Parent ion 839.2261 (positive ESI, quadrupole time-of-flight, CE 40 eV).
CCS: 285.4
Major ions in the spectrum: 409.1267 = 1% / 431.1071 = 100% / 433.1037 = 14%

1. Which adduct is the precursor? [2M+Na]+
2. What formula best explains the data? C19H24N2O4S2
